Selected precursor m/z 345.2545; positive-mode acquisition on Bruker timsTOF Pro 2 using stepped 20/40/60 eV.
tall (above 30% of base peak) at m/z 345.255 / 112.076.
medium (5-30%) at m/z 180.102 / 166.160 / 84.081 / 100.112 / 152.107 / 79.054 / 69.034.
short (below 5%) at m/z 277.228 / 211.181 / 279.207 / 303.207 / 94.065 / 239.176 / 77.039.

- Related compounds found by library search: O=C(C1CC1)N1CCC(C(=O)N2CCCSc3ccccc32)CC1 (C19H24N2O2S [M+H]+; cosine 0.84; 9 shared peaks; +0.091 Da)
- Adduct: [M+H]+
- Write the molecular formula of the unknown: C21H32N2O2
- Major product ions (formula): 180.102 C10H14NO2+; 166.160 C11H20N+; 112.076 C6H10NO+
- Which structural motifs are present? amide, piperidine
- Putative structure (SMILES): CC(C)N(CC1CC2C=CC1C2)C(=O)C1CCN(C(=O)C2CC2)CC1
